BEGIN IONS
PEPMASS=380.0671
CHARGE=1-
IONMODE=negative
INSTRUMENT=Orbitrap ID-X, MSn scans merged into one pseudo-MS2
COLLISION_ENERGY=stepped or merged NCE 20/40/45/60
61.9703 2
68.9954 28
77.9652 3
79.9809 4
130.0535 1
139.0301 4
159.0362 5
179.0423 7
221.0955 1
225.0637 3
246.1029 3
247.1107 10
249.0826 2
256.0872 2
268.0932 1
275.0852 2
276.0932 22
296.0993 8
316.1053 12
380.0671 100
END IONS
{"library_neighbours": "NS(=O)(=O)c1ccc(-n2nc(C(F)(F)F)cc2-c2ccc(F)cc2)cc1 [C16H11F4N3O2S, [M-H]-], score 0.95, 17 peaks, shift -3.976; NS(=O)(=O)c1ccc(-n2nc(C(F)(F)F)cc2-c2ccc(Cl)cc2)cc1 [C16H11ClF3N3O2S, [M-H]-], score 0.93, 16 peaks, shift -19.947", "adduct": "[M-H]-", "formula": "C17H14F3N3O2S", "class": "Pyrazoles", "smiles": "Cc1ccc(-c2cc(C(F)(F)F)nn2-c2ccc(S(N)(=O)=O)cc2)cc1", "name": "celecoxib"}
